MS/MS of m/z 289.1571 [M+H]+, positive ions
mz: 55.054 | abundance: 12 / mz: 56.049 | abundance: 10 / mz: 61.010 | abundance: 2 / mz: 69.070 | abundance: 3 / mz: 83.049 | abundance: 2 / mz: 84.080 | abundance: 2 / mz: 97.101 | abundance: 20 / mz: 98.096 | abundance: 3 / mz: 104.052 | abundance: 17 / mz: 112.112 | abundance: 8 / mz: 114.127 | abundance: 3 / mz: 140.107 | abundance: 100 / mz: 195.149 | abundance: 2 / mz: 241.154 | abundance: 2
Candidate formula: C13H24N2O3S
Fragment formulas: 140.107 C8H14NO+, 114.127 C7H16N+, 112.112 C7H14N+, 104.052 C4H10NS+, 97.101 C7H13+, 56.049 C3H6N+, 55.054 C4H7+
Identify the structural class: Carboxylic acids and derivatives
Functional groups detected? carboxylic acid, urea, thioether, piperidine
Structural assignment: O=C(NC(CCSC)C(=O)O)N1CC(C)CC(C)C1
Which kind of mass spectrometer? Orbitrap ID-X
CE: NCE 30
